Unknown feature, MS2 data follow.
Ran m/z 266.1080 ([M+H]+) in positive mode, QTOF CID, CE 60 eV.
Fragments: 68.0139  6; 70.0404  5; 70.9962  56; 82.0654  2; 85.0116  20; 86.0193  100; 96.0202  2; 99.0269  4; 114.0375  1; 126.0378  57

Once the [M+H]+ adduct is accounted for, M = 266.1080 - 1.0073 = 265.1007 Da.
Formula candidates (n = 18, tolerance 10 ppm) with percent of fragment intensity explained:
C8H16FN5O2S -0.6 ppm, 100%
C9H20N3O2PS -2.5 ppm, 100%
C10H20ClN3OS -3.2 ppm, 100%
C11H15N5OS +3.7 ppm, 100%
C10H19NO5S +8.8 ppm, 100%
Coverage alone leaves C11H15N5OS and C10H19NO5S tied. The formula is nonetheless C11H15N5OS (+3.7 ppm, RDBE 7).
Fragment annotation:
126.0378 C6H8NS+, loss of C5H8N4O
70.0404 C2H4N3+, loss of C9H12N2OS
All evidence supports C11H15N5OS with the connectivity CCn1nncc1C(=O)NCc1nc(C)c(C)s1.
